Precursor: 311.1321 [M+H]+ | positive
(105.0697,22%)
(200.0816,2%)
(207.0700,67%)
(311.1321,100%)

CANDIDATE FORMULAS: C9H22N6O2S2 (+0.8 ppm), C17H18N4S (-1.3 ppm), C18H24Cl2 (-2.2 ppm), C11H20ClF5N2 (+4.2 ppm); 18 CHNOPSFCl formulas within 5 ppm
FORMULA: C17H18N4S
FRAGMENTS: 207.0700 C9H11N4S+; 105.0697 C8H9+
SMILES: Cc1ccc(CSc2nnc(-c3ccc(N)cc3)n2C)cc1
INSTRUMENT: Orbitrap ID-X
COLLISION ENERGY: NCE 20%
